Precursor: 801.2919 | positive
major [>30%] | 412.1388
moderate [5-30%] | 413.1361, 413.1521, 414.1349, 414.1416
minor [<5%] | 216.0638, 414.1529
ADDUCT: [2M+Na]+
NEUTRAL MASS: 389.1506
FORMULA: C20H24ClN3O3
INSTRUMENT: Bruker timsTOF Pro 2
COLLISION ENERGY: 60 eV
CCS: 273.3
